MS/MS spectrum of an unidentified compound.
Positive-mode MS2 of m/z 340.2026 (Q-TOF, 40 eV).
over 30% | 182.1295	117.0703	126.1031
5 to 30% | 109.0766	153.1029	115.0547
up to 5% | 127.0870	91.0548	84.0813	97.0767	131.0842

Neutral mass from [M+H]+: 340.2026 - 1.0073 = 339.1953 Da.
Q: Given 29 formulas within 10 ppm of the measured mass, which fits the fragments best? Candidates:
C17H26FN3O3 -1.5 ppm, 100%
C20H25N3O2 +1.9 ppm, 100%
C13H22FN9O +6.5 ppm, 100%
C17H29N3O2S -8.0 ppm, 100%
Coverage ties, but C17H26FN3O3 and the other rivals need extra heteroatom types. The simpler C20H25N3O2 is right (+1.9 ppm; RDBE 10).
Identify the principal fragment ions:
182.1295 C9H16N3O+, loss of C11H10O
153.1029 C8H13N2O+, loss of C12H13NO
127.0870 C6H11N2O+, loss of C14H15NO
126.1031 C6H12N3+, loss of C14H14O2
117.0703 C9H9+, loss of C11H17N3O2
115.0547 C9H7+, loss of C11H19N3O2
109.0766 C6H9N2+, loss of C14H17NO2
Hence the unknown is CCc1nc(C2CCCN(C(=O)CC3CCc4ccccc43)C2)no1, corresponding to C20H25N3O2.
